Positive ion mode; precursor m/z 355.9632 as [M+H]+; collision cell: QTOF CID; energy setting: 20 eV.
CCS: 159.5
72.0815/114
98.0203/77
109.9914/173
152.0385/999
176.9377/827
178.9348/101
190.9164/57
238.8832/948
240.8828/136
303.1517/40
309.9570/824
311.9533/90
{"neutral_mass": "354.9548", "formula": "C10H14BrNO4S2", "fragments": "238.8832 C5H4BrO2S2+, 176.9377 C5H6BrS+, 152.0385 C4H10NO3S+", "groups": "carboxylic acid, sulfonamide, thiophene, aryl bromide", "smiles": "CCCN(CC(=O)O)S(=O)(=O)c1sc(C)cc1Br", "name": "2-(N-propyl-3-bromo-5-methylthiophene-2-sulfonamido)acetic acid"}
